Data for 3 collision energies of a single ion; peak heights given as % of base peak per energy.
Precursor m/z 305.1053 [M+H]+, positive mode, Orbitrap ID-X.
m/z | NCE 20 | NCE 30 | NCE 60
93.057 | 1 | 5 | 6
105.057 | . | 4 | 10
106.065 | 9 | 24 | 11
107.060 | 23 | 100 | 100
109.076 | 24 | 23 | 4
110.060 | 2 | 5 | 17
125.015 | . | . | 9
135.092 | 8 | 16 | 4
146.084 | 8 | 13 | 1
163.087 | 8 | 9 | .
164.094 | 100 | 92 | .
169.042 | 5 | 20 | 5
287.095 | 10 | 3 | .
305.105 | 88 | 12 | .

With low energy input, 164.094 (C9H12N2O+) is the prominent product ion; with high energy input, 107.060 (C6H7N2+) is.
fragments	287.095 C16H16ClN2O+, 169.042 C9H10ClO+, 164.094 C9H12N2O+, 146.084 C9H10N2+, 135.092 C8H11N2+, 109.076 C6H9N2+, 107.060 C6H7N2+
formula	C16H17ClN2O2
smiles	Cc1cc(Cl)ccc1OC(C)C(=O)NCc1ccccn1
name	2-(4-chloro-2-methylphenoxy)-N-(pyridin-2-ylmethyl)propanamide
